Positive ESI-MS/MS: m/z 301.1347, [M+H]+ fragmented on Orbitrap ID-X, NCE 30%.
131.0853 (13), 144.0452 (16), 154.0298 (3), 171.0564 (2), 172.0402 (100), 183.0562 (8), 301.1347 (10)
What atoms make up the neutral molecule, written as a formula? C17H17FN2O2
Peak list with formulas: 183.0562 C8H8FN2O2+; 172.0402 C10H6NO2+; 131.0853 C10H11+
Ring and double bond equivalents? 10
Which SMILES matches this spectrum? COc1cnc(C(=O)N2CCC(c3ccccc3)C2)c(F)c1
What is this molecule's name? 3-fluoro-5-methoxy-2-(3-phenylpyrrolidine-1-carbonyl)pyridine
